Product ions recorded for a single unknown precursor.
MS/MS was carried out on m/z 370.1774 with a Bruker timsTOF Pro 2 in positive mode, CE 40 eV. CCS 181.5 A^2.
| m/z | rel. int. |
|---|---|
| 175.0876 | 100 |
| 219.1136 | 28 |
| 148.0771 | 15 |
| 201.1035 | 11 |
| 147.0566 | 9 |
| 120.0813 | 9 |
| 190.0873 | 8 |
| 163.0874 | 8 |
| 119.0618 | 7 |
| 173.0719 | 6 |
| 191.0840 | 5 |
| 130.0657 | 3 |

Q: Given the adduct [M+H]+, what is the neutral mass? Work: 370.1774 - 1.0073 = 369.1701 Da.
Accurate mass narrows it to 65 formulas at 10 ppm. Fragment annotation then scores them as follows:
C17H24FN3O5 +0.3 ppm, 100%
C13H23N9O2S +1.6 ppm, 100%
C20H23N3O4 +3.4 ppm, 98%
Parsimony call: C20H23N3O4 (+3.4 ppm, RDBE 11) beats C17H24FN3O5, which covers the fragments equally but needs more heteroatom kinds.
Observed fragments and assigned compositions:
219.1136 C12H15N2O2+, loss of C8H9NO2
201.1035 C12H13N2O+, loss of C8H11NO3
190.0873 C11H12NO2+, loss of C9H12N2O2
175.0876 C10H11N2O+, loss of C10H13NO3
163.0874 C9H11N2O+, loss of C11H13NO3
148.0771 C9H10NO+, loss of C11H14N2O3
147.0566 C8H7N2O+, loss of C12H17NO3
120.0813 C8H10N+, loss of C12H14N2O4
119.0618 C7H7N2+, loss of C13H17NO4
Substructures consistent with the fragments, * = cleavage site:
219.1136 *CC(O)Cn1c(=O)n(CC)c2ccccc21
201.1035 *CC(*)Cn1c(=O)n(CC)c2ccccc21
190.0873 *CC(*)COc1ccc(NC(C)=O)cc1
175.0876 *Cn1c(=O)n(CC)c2ccccc21
Output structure CCn1c(=O)n(CC(O)COc2ccc(NC(C)=O)cc2)c2ccccc21, formula C20H23N3O4.
